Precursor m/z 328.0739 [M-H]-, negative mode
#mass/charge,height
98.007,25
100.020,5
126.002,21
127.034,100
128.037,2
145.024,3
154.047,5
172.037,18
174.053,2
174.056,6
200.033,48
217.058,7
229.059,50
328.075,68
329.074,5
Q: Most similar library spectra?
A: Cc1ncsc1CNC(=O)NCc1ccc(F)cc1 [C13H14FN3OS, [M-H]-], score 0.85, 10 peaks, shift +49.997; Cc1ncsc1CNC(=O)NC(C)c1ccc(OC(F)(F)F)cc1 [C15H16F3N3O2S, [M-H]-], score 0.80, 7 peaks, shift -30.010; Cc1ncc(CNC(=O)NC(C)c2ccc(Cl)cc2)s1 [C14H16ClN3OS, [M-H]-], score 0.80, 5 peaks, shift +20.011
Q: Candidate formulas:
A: C14H14F3N3OS (+0.6 ppm), C16H18ClF2NS (-1.5 ppm), C11H12F5N3O3 (+3.9 ppm), C13H19ClF3NOS (-4.9 ppm), C14H9F2N7O (-7.6 ppm); 73 CHNOPSFCl formulas within 10 ppm
Q: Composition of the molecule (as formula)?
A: C14H14F3N3OS
Q: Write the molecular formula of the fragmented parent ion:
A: C14H13F3N3OS-
Q: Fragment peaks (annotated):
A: 229.059 C10H8F3N2O-, 200.033 C9H5F3NO-, 127.034 C5H7N2S-, 126.002 C5H4NOS-, 98.007 C4H4NS-
Q: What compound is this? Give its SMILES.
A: Cc1ncsc1CNC(=O)NCc1cccc(C(F)(F)F)c1
Q: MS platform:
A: Bruker timsTOF Pro 2
Q: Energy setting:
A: 20 eV
Q: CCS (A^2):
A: 175.2
